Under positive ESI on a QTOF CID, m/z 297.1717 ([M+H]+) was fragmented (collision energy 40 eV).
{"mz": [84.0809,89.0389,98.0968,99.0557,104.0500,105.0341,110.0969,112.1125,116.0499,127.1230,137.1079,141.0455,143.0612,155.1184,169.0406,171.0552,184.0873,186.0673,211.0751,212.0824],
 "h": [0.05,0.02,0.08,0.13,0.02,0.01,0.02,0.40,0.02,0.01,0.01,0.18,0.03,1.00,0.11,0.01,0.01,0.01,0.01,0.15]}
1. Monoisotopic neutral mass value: 296.1637
2. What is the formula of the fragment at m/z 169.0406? C10H5N2O+
3. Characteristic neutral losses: C5H11N (piperidine) to 212.0824
4. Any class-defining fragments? 84.0809 = tetrahydropyridinium (piperidine type)
5. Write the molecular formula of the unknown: C17H20N4O
6. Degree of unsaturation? 10
7. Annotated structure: N#Cc1nc(-c2ccccc2)oc1NCCN1CCCCC1
